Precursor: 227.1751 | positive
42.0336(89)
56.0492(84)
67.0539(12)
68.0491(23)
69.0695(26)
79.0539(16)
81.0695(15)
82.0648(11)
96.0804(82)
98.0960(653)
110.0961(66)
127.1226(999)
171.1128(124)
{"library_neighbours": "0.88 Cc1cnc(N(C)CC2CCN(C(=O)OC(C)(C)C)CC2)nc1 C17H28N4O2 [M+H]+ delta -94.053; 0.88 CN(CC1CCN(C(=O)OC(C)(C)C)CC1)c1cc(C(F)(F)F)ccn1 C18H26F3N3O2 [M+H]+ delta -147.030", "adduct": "[M+H]+", "candidate_formulas": "C12H22N2O2 (-1.3 ppm)", "formula": "C12H22N2O2", "smiles": "CC(C)(C)OC(=O)N1CC2(CCNCC2)C1", "instrument": "Orbitrap ID-X", "collision_energy": "NCE 60"}
